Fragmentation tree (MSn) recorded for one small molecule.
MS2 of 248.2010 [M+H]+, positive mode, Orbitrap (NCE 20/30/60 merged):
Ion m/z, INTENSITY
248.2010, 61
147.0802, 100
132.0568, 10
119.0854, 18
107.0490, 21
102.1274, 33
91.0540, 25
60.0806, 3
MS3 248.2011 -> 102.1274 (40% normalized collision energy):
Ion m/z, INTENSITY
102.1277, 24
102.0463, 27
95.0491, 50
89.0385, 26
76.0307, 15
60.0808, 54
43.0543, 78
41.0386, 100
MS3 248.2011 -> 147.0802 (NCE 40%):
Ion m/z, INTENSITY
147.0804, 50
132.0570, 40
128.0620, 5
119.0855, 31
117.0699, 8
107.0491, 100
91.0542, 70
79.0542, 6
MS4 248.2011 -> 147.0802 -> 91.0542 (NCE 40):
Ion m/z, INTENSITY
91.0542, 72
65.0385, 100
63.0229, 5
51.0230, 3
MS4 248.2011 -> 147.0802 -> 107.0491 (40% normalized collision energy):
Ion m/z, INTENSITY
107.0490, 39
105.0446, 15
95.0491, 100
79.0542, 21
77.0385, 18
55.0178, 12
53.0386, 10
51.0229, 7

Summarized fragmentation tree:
C16H26NO+ -(C10H10O)-> C6H16N+
C16H26NO+ -(C6H15N)-> C10H11O+ -(C3H4O)-> C7H7+
C16H26NO+ -(C6H15N)-> C10H11O+ -(C3H4)-> C7H7O+
Formula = C16H25NO
Class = Benzenoids / Tetralins
Smiles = C(C)CN(CCC)C1CCc2cccc(O)c2C1
Name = 8-OH-Dpat
